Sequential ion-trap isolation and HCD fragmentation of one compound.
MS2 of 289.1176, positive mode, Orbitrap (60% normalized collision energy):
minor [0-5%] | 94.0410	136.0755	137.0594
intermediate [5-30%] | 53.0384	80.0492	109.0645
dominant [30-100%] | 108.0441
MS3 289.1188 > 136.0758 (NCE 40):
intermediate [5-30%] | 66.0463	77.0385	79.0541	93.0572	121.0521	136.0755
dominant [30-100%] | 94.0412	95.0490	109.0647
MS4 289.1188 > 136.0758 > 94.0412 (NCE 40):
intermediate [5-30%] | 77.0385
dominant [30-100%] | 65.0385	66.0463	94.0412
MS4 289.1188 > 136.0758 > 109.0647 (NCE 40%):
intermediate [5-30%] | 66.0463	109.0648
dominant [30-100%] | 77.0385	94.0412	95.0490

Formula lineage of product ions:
C15H17N2O4+ -(C7H7NO3)-> C8H10NO+ -(C2H4N)-> C6H6O+
C15H17N2O4+ -(C7H7NO3)-> C8H10NO+ -(CHN)-> C7H9O+
In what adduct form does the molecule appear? [M+H]+
Best-fit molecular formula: C15H16N2O4
Molecular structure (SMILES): C(=O)(NC(C(=O)O)c1ccc(OC)cc1)c1c[nH]cc1C
